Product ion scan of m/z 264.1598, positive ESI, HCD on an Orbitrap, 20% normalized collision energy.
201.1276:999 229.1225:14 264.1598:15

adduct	[M+NH4]+
formula	C15H18O3
fragments	201.1276 C14H17O+
smiles	CC(C(=O)O)c1ccc(CC2CCCC2=O)cc1
name	Loxoprofen
